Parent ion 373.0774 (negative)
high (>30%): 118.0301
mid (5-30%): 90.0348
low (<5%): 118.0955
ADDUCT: [M-H]-
FORMULA: C20H14N4O2S
RDBE: 16
SMILES: N#Cc1ccc(OCC(=O)Nc2ccc(-c3cn4ccsc4n3)cc2)cc1
INSTRUMENT: Bruker timsTOF Pro 2
COLLISION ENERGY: 60 eV
CCS: 201.0
